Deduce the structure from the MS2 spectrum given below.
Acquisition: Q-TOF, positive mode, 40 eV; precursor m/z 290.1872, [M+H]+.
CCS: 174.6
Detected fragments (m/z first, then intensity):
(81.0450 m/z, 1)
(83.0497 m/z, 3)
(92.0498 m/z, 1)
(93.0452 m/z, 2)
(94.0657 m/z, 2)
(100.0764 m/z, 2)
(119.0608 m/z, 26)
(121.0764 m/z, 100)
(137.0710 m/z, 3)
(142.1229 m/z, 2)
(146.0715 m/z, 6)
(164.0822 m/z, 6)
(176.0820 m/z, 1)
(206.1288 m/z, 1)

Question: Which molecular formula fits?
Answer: C16H23N3O2
Question: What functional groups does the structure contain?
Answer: amide, pyrimidine
Question: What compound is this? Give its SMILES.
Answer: C1CC(N(C(=O)c2ccnc(C3CC3)n2)C(C)C)CCO1
